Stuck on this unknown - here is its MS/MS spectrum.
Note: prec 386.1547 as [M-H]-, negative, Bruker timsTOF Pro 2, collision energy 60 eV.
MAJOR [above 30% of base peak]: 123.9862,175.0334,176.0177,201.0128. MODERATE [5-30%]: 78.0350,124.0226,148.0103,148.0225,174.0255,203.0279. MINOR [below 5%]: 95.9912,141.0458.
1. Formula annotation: C20H25N3O3S
2. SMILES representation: CC(C)OC1CCC(NC(=O)c2sccc2NC(=O)c2ccncc2)CC1
